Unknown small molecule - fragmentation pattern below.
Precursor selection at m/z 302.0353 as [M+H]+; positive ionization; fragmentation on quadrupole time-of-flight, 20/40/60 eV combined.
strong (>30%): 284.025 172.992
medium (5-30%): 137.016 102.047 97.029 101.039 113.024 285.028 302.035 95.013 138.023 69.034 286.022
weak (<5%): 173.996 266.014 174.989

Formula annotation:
C13H13Cl2NO3
Which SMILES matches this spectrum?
O=C(O)C1(C(=O)NCCc2ccc(Cl)cc2Cl)CC1
